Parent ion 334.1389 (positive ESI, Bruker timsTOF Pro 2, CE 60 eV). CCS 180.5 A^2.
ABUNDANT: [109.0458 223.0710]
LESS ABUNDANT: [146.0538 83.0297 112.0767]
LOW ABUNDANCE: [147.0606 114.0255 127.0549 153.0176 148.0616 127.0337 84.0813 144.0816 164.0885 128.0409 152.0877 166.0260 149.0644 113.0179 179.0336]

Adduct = [M+H]+
Formula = C17H20FN3OS
Smiles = Cc1nc(NC(=O)C2CCC(N)C2)sc1Cc1ccccc1F
